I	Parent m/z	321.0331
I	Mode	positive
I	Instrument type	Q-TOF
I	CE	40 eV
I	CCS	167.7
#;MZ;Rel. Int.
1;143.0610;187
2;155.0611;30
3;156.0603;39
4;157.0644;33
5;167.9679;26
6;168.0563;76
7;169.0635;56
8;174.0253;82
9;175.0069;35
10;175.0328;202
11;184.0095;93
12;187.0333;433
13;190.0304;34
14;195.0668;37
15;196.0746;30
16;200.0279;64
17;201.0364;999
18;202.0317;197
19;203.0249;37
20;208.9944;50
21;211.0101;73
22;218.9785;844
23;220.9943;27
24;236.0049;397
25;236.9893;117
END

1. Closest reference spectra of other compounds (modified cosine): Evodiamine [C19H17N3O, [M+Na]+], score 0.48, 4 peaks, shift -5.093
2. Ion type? [M+H]+
3. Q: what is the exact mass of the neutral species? 320.0247
4. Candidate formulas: C9H9F5N2O3S (+1.3 ppm), C12H9ClN6OS (+3.5 ppm), C14H6F6O2 (-4.3 ppm); 98 CHNOPSFCl formulas within 10 ppm
5. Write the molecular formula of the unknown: C12H9ClN6OS
6. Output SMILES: O=C(Cn1cnnn1)Nc1cccnc1-c1ccc(Cl)s1
